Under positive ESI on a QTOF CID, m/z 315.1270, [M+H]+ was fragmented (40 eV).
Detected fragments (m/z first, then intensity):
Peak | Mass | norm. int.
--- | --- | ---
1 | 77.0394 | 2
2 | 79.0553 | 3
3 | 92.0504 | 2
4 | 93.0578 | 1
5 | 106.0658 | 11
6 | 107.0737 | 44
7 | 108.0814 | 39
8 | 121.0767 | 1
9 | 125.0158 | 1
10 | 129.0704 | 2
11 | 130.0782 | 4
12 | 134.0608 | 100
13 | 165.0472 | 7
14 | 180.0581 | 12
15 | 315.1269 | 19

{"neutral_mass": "314.1186", "precursor_ion": "C18H20ClN2O+", "fragments": "134.0608 C8H8NO+; 108.0814 C7H10N+; 107.0737 C7H9N+", "formula": "C18H19ClN2O", "rdbe": "10", "groups": "amide; benzene ring; pyridine; pyrrolidine; aryl chloride", "smiles": "Cc1ccc(CC(=O)N2CCCC2c2ccc(Cl)cc2)cn1"}
